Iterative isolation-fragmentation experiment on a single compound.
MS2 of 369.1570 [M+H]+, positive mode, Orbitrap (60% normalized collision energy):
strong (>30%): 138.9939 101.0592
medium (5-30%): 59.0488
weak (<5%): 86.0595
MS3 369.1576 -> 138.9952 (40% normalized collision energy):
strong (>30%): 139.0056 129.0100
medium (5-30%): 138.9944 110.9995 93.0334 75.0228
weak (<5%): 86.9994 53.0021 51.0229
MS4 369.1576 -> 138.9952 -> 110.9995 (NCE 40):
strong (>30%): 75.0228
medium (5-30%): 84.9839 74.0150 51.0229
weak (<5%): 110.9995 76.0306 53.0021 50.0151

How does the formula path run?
C18H26ClN2O4+ -(C11H22N2O3)-> C7H4ClO+ -(CO)-> C6H4Cl+
Formula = C18H25ClN2O4
Smiles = c1cc(Cl)ccc1C(=O)NC(CC(C)C)C(=O)NCCCC(=O)OC
